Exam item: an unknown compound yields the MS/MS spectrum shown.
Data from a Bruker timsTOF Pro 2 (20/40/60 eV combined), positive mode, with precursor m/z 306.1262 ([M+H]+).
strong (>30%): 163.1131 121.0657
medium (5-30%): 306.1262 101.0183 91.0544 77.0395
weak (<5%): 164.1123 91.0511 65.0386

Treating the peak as [M+H]+ leaves a neutral of 306.1262 - 1.0073 = 305.1189 Da.
Accurate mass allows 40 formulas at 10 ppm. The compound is C15H19N3O2S (-2.9 ppm, 8 rings plus double bonds).
Peak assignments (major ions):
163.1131 C11H15O+, loss of C4H5N3OS
121.0657 C8H9O+, loss of C7H11N3OS
101.0183 C3H5N2S+, loss of C12H15NO2
91.0544 C7H7+, loss of C8H13N3O2S; benzyl/tropylium
77.0395 C6H5+, loss of C9H15N3O2S; phenyl
Answer: 4-methyl-N-[(2-methyl-4-propoxyphenyl)methyl]-1,2,3-thiadiazole-5-carboxamide; C15H19N3O2S; C(=O)(NCc1ccc(OCCC)cc1C)c1snnc1C
